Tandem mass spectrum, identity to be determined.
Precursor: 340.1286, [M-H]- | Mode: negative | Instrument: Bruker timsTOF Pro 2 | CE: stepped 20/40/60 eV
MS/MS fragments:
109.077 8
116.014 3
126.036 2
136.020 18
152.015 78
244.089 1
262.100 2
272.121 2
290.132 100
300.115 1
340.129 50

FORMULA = C16H18F3N3O2
SMILES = CCn1nc(C(C)C)cc1C(=O)Nc1ccc(F)cc1OC(F)F
NAME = N-[2-(difluoromethoxy)-4-fluorophenyl]-1-ethyl-3-(propan-2-yl)-1H-pyrazole-5-carboxamide
